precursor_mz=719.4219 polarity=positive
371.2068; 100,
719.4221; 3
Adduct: [2M+Na]+
Neutral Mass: 348.2161
Formula: C18H28N4O3
Instrument: Bruker timsTOF Pro 2
Collision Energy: 20 eV
Ccs: 268.0
